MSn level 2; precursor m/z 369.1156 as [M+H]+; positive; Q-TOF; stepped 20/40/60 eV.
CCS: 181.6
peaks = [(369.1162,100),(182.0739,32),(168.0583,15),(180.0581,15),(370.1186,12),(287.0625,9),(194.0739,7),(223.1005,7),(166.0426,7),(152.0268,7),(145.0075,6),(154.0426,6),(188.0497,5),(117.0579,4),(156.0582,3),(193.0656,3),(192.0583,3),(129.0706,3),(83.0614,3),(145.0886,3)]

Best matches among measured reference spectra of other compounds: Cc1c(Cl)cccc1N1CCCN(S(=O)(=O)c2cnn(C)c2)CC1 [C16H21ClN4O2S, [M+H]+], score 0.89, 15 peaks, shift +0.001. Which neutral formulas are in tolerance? C16H21ClN4O2S (+2.6 ppm), C9H20F3N4O6P (+2.9 ppm), C15H23Cl2FN2O3 (+3.7 ppm), C9H17F5N6O2S (+8.0 ppm); 130 CHNOPSFCl formulas within 10 ppm. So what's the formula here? C16H21ClN4O2S. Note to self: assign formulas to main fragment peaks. 287.0625 C12H16ClN2O2S+, 194.0739 C11H13ClN+, 182.0739 C8H12N3S+, 180.0581 C10H11ClN+, 168.0583 C7H10N3S+. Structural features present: aniline nitrogen, sulfonamide, benzene ring, imidazole, aryl chloride. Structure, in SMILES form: c1nc(S(=O)(=O)N2CCCN(c3cccc(Cl)c3C)CC2)cn1C.
